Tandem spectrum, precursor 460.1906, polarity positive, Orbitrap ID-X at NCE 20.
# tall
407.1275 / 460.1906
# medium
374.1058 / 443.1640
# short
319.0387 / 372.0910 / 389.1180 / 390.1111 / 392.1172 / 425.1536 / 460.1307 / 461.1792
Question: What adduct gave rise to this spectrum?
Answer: [M+H]+
Question: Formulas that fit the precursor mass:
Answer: C15H28ClF6N5O2 (-0.5 ppm), C23H29N3O5S (+1.2 ppm), C18H27ClF5N5O (+1.9 ppm), C17H31F2N3O7S (-3.8 ppm); 98 CHNOPSFCl formulas within 5 ppm
Question: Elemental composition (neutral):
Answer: C23H29N3O5S
Question: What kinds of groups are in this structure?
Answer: amide; aniline nitrogen; sulfonamide; benzene ring; pyrrolidine
Question: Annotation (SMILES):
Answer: c1c(S(=O)(=O)Nc2ccc(C(=O)N3CCCC3)cc2)ccc(OCCC(C)C)c1C(N)=O
